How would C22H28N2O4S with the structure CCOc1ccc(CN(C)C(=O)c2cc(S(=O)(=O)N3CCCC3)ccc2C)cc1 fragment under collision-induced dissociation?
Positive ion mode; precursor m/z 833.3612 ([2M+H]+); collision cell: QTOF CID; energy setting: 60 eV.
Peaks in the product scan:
moz = [107.049, 135.081, 252.069]
intensity = [25, 100, 9]
ion = ["C7H7O+", "C9H11O+", "C12H14NO3S+"]
